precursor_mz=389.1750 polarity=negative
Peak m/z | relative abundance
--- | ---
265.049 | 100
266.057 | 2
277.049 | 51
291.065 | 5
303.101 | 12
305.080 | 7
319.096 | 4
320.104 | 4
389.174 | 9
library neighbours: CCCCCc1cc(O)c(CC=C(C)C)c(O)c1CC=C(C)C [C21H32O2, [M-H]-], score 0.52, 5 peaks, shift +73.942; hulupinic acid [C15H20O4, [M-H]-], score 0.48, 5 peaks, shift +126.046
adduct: [M-H]-
formula: C25H26O4
rdbe: 13
class: Isoflavonoids / Isoflav-2-enes
np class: Shikimates and Phenylpropanoids / Isoflavonoids
name: Corylifol A
smiles: CC(C)=CCCC(C)=CCc1cc(-c2coc3cc(O)ccc3c2=O)ccc1O
reported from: Cullen corylifolium
instrument: Orbitrap ID-X
collision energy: NCE 45
